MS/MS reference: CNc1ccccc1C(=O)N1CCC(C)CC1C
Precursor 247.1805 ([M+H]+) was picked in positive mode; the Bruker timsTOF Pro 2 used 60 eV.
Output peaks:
Major (above 30% of base peak): m/z 77.039
Moderate (5-30%): m/z 79.055; 89.039; 91.042; 91.055; 106.066; 116.050; 134.061
Minor (below 5%): m/z 105.034; 132.045
CCS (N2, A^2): 158.6
